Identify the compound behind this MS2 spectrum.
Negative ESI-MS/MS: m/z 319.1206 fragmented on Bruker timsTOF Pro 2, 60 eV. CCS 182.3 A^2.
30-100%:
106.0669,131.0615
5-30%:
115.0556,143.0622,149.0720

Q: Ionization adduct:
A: [M-H]-
Q: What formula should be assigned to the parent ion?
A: C18H15N4O2-
Q: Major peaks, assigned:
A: 149.0720 C8H9N2O-; 143.0622 C9H7N2-; 131.0615 C8H7N2-; 106.0669 C7H8N-
Q: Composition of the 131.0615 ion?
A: C8H7N2-
Q: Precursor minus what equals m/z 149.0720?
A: C10H6N2O
Q: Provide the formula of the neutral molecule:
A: C18H16N4O2
Q: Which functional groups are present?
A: amide, benzene ring, pyrazole
Q: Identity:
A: N-(4-carbamoyl-3-methylphenyl)-3-phenyl-1H-pyrazole-4-carboxamide
Q: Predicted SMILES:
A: Cc1cc(NC(=O)c2c[nH]nc2-c2ccccc2)ccc1C(N)=O
